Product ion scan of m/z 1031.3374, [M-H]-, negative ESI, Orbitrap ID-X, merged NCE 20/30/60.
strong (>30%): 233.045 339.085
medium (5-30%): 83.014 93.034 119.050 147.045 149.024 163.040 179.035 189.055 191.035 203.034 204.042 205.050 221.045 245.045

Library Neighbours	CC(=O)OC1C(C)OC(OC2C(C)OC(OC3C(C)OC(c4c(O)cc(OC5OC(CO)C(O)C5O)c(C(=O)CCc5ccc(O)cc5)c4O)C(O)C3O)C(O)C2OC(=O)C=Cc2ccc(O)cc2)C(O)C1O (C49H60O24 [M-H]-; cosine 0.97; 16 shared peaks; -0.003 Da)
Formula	C49H60O24
Class	Flavonoid glycosides
Smiles	c1(O)ccc(CCC(=O)c2c(OC3OC(C)C(OC4OC(C)C(O)C(O)C4OC(C)=O)C(O)C3OC(=O)C=Cc3ccc(O)cc3)cc(O)c(C3OCC(O)C(O)C3OC3OC(C)C(O)C(O)C3O)c2O)cc1
